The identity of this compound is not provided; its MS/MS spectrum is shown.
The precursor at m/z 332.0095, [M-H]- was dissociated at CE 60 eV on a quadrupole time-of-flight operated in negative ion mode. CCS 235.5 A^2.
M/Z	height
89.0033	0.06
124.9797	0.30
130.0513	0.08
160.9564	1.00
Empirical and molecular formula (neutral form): C13H13Cl2NO5. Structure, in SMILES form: O=C(O)C1CN(C(=O)COc2ccc(Cl)cc2Cl)CCO1.
